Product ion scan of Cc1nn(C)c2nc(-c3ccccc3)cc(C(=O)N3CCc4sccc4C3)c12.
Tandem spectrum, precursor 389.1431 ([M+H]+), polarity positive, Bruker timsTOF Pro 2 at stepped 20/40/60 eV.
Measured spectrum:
ABUNDANT, >30%: [224.1191 389.1454]
LESS ABUNDANT, 5-30%: [180.0817 208.0878 222.1036 223.1111 250.0987 279.1252]
CCS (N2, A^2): 195.9
